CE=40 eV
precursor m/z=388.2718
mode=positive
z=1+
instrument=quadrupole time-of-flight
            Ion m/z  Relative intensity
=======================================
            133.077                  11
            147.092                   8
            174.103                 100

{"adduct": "[M+H]+", "formula": "C21H33N5O2", "fragments": "174.103 C10H12N3+, 147.092 C9H11N2+", "smiles": "CCOC1CC(CNC(C)c2cnc3cc(C)nn3c2C)(N2CCOCC2)C1"}
